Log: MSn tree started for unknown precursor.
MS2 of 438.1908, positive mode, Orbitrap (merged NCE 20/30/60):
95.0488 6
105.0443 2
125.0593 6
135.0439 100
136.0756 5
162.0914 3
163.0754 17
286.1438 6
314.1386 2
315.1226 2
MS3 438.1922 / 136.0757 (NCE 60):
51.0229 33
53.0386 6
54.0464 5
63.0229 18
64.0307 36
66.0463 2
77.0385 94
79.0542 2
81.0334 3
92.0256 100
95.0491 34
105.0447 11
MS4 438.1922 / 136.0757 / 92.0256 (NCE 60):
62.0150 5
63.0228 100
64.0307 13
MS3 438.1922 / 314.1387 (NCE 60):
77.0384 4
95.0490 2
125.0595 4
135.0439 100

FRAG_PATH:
C25H28NO6+, minus C17H18O5 gives C8H10NO+, minus C2H6N gives C6H4O+
C25H28NO6+, minus C7H8O2 gives C18H20NO4+
{"adduct": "[M+H]+", "formula": "C25H27NO6", "smiles": "COc1ccc(OCC(O)CN(C(=O)c2ccc(OC)cc2)c2ccc(OC)cc2)cc1"}
